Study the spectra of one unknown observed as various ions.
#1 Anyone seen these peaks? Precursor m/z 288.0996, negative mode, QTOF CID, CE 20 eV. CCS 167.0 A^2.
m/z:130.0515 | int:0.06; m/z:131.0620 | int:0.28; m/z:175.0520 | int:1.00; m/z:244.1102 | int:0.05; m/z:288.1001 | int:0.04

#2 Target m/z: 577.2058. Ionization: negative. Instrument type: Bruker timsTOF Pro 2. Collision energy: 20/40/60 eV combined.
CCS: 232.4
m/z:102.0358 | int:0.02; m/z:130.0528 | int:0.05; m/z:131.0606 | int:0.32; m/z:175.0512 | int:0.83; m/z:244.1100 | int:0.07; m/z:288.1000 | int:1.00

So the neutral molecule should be 289.1069 from 288.0996 as [M-H]-, 289.1065 from 577.2058 as [2M-H]-.
What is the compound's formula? C14H15N3O4. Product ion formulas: from the [2M-H]- precursor, 288.1000 C14H14N3O4-, 244.1100 C13H14N3O2-, 131.0606 C8H7N2-, 130.0528 C5H8NO3-. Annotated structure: O=C(O)C1COCCN1C(=O)Cn1ncc2ccccc21. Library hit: 4-[2-(1H-indazol-1-yl)acetyl]morpholine-3-carboxylic acid.
